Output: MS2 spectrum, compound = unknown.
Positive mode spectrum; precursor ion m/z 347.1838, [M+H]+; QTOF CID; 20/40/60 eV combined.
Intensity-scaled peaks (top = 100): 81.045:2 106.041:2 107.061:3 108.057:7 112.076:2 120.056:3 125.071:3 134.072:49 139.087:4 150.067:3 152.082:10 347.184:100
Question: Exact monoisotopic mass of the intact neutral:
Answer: 346.1753
Question: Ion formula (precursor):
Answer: C16H23N6O3+
Question: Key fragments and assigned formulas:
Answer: 152.082 C7H10N3O+; 134.072 C7H8N3+; 120.056 C6H6N3+; 108.057 C5H6N3+; 107.061 C6H7N2+
Question: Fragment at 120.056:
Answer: C6H6N3+
Question: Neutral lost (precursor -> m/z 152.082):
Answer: C9H13N3O2
Question: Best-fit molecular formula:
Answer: C16H22N6O3
Question: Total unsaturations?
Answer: 9
Question: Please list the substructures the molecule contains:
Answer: tertiary amine, aniline nitrogen, morpholine, pyrimidine
Question: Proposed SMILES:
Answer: Cn1c(CN2CCOC(CNc3cccnn3)C2)cc(=O)n(C)c1=O
